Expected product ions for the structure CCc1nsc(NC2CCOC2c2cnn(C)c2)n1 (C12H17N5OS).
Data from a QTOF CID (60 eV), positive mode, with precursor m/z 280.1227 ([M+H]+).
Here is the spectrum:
77.038(14)
80.049(28) "C5H6N+"
88.021(11)
92.049(12) "C6H6N+"
94.065(15)
95.060(100) "C5H7N2+"
105.047(26)
107.061(14) "C6H7N2+"
118.053(12) "C7H6N2+"
119.061(20) "C7H7N2+"
120.056(14) "C6H6N3+"
121.077(14) "C7H9N2+"
